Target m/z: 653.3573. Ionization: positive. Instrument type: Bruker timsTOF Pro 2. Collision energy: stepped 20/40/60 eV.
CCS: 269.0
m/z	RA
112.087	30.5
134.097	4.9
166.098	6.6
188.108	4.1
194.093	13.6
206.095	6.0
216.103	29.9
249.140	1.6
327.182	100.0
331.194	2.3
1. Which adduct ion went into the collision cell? [2M+H]+
2. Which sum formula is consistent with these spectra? C18H22N4O2
3. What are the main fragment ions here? 327.182 C18H23N4O2+, 216.103 C13H14NO2+, 194.093 C9H12N3O2+, 166.098 C8H12N3O+, 112.087 C5H10N3+
4. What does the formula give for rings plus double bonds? 10
5. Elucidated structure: Cc1cccc(N2CC(C(=O)Nc3[nH]nc(C)c3C)CC2=O)c1C
6. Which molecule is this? N-(3,4-dimethyl-1H-pyrazol-5-yl)-1-(2,3-dimethylphenyl)-5-oxopyrrolidine-3-carboxamide
